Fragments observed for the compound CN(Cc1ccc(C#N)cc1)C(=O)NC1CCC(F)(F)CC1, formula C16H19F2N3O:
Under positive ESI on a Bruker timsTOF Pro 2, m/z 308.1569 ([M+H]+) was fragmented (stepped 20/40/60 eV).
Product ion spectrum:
strong (>30%): 116.0502 [C5H7FNO+] 288.1514 [C16H19FN3O+]
medium (5-30%): 89.0393 147.0924 308.1575 [C16H20F2N3O+]
weak (<5%): 77.0392 79.0548 99.0613 [C6H8F+] 173.0715 [C10H9N2O+]
